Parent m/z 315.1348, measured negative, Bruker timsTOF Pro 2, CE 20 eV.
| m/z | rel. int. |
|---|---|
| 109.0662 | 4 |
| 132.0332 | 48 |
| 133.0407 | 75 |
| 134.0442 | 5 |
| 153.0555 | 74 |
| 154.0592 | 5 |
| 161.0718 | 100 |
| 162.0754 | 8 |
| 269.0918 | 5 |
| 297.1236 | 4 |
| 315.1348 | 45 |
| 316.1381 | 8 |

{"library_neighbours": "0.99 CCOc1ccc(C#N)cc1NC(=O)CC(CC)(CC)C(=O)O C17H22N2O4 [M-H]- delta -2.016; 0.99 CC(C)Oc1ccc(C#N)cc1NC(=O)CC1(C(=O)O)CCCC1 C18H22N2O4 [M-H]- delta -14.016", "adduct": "[M-H]-", "candidate_formulas": "C17H20N2O4 (-0.7 ppm), C12H23F3N2O2S (-3.7 ppm), C13H24N4OS2 (+9.2 ppm), C7H19ClF2N10 (-9.5 ppm); 46 CHNOPSFCl formulas within 10 ppm", "formula": "C17H20N2O4", "precursor_ion": "C17H19N2O4-", "fragments": "269.0918 C15H13N2O3-, 161.0718 C9H9N2O-, 153.0555 C8H9O3-, 133.0407 C7H5N2O-, 132.0332 C7H4N2O-", "smiles": "C1(CC(=O)Nc2cc(C#N)ccc2OCC)(C(=O)O)CCCC1"}
